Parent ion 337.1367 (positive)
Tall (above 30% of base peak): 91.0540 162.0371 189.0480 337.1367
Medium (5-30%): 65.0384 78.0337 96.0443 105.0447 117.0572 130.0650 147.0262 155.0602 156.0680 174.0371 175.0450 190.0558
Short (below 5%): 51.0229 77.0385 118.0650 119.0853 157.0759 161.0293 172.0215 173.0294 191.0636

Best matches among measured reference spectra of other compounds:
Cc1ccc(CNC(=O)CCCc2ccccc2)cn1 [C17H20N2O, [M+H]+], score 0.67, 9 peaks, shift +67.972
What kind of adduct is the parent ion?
[M+H]+
Deduce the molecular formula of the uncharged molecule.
C20H20N2OS
Assigned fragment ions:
190.0558 C10H10N2S+; 189.0480 C10H9N2S+; 175.0450 C10H9NS+; 162.0371 C9H8NS+; 156.0680 C10H8N2+; 96.0443 C5H6NO+; 91.0540 C7H7+; 78.0337 C5H4N+
What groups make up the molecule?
amide, benzene ring, pyridine, thiophene
SMILES:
CCC(C(=O)NCc1ccnc(-c2cccs2)c1)c1ccccc1
Instrument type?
Orbitrap ID-X, MSn scans merged into one pseudo-MS2
Which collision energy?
NCE 20/40/60 merged
